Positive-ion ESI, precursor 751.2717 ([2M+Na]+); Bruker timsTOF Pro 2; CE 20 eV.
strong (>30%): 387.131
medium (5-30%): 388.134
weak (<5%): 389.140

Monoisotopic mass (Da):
364.1399
Neutral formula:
C19H19F3N2O2
